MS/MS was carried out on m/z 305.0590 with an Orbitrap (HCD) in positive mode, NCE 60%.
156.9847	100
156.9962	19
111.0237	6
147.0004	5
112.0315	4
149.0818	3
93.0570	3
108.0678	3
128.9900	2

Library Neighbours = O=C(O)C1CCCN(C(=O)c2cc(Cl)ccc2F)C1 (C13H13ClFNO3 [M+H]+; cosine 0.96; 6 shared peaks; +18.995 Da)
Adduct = [M+H]+
Formula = C14H10ClFN4O
Smiles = Cc1ccn2c(NC(=O)c3cc(F)ccc3Cl)nnc2c1
